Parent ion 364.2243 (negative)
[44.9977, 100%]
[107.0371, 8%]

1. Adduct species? [M+HCOO]-
2. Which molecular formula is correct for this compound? C18H29N3O2
3. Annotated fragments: 107.0371 C6H5NO-
4. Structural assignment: CCCCOc1ccc(NC(=O)NCC2CCN(C)CC2)cc1
5. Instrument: Orbitrap ID-X
6. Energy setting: 60% (normalized)
